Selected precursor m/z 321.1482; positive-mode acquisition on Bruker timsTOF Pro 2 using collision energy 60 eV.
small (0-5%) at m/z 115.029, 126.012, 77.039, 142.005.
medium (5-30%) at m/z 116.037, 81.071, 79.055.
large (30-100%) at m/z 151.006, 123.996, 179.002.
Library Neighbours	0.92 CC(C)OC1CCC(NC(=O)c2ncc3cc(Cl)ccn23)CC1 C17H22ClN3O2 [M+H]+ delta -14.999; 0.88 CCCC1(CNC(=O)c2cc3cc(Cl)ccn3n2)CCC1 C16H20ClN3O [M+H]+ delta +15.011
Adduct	[M+H]+
Candidate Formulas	C21H20O3 (-1.0 ppm), C16H21ClN4O (+1.7 ppm), C9H17F5N6O (+7.9 ppm); 43 CHNOPSFCl formulas within 10 ppm
Formula	C16H21ClN4O
Fragments	179.002 C8H4ClN2O+; 151.006 C7H4ClN2+; 116.037 C7H4N2+; 81.071 C6H9+; 79.055 C6H7+
Smiles	CN(C)C1CCC(NC(=O)c2ncc3cc(Cl)ccn23)CC1
